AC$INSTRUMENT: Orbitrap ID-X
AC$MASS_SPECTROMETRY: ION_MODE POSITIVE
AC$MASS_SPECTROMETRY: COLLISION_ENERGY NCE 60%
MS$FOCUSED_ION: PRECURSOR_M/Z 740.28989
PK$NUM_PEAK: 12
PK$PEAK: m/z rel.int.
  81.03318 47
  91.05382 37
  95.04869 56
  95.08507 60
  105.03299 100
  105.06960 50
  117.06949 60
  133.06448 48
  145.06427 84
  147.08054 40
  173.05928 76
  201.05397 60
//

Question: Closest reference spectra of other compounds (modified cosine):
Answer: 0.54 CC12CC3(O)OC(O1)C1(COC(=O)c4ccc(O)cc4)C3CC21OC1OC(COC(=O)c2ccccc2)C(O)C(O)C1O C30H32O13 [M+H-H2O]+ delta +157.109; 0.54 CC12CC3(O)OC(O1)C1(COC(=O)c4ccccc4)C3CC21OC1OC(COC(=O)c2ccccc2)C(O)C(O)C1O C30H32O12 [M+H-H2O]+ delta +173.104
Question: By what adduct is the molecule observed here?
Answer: [M+NH4]+
Question: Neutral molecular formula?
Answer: C38H42O14
Question: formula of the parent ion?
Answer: C38H46NO14+
Question: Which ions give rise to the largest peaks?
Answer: 105.03299 C7H5O+; 95.04869 C6H7O+; 81.03318 C5H5O+
Question: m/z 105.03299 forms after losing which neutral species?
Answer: C31H41NO13
Question: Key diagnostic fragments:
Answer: 105.03299 = benzoyl
Question: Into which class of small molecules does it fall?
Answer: Carboxylic acids and derivatives
Question: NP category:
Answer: Terpenoids; Diterpenoids
Question: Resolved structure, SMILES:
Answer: C=C1C(OC(=O)c2ccccc2)C(O)C(=O)C(C)(C)C2OC2C(C)C(=O)C2(OC(C)=O)C(C1OC(=O)c1ccccc1)C(OC(C)=O)C(C)(O)C2O
Question: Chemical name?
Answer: Kansuinine B
Question: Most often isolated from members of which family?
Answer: Euphorbiaceae
